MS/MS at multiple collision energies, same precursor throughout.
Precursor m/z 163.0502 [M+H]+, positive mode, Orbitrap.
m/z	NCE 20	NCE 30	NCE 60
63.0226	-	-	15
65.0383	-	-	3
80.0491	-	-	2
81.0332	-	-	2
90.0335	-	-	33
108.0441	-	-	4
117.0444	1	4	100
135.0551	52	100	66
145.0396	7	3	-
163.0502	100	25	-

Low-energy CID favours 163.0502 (C8H7N2O2+), whereas high-energy CID favours 117.0444 (C7H5N2+).
- Fragmentation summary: 135.0551 C7H7N2O+, 117.0444 C7H5N2+
- Formula: C8H6N2O2
- Molecular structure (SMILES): O=C(O)c1ccc2cc[nH]c2n1
